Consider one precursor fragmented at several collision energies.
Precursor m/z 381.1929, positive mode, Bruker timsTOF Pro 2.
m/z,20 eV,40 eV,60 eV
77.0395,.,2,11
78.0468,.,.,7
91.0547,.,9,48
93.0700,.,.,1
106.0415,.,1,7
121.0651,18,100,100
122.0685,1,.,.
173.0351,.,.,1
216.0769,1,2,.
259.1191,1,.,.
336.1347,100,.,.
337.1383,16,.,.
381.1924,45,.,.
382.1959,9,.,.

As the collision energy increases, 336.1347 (C19H18N3O3+) gives way to 121.0651 (C8H9O+) as the dominant ion.
1. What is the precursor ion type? [M+H]+
2. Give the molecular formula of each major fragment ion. 336.1347 C19H18N3O3+, 121.0651 C8H9O+, 91.0547 C7H7+, 77.0395 C6H5+
3. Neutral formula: C21H24N4O3
4. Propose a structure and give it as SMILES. c1ccc(-c2cc(C(=O)N(CCN(C)C)Cc3cccc(OC)c3)no2)cn1
